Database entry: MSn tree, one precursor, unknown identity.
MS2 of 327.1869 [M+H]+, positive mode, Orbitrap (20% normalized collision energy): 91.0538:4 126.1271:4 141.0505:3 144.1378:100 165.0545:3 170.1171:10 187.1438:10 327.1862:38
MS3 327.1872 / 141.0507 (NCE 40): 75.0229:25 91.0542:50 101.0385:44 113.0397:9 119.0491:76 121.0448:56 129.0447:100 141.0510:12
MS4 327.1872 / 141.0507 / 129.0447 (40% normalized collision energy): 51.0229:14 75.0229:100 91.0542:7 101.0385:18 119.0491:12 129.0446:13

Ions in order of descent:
C17H25F2N2O2+, minus C9H18N2O2 gives C8H7F2+
FORMULA: C17H24F2N2O2
SMILES: CCC1(CO)CCN(C(=O)NC(C)c2ccc(F)cc2F)CC1
NAME: N-[(1R)-1-(2,4-difluorophenyl)ethyl]-4-ethyl-4-(hydroxymethyl)piperidine-1-carboxamide
